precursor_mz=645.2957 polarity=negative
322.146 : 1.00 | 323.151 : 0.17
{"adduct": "[2M-H]-", "formula": "C17H22FNO4", "fragments": "322.146 C17H21FNO4-", "instrument": "Bruker timsTOF Pro 2", "collision_energy": "20 eV", "ccs": "244.1"}
